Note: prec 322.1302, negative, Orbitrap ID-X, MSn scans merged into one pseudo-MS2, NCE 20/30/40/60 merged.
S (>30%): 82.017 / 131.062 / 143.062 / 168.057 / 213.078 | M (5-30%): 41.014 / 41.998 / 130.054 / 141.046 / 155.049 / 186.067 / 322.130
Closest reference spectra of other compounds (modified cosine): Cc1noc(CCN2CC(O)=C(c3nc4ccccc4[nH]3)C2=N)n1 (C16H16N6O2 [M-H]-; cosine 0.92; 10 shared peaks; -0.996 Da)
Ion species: [M-H]-
Neutral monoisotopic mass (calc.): 323.1382
Formula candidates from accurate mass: C12H17F4N5O (+1.7 ppm), C17H17N5O2 (-2.3 ppm), C14H23F2NO3S (+2.5 ppm); 16 CHNOPSFCl formulas within 5 ppm
Deduce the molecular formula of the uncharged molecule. C17H17N5O2
Determine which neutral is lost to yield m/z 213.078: C6H7NO
Enter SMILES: OC1=C(c2nc3ccccc3[nH]2)C(=N)N(Cc2c(C)noc2C)C1
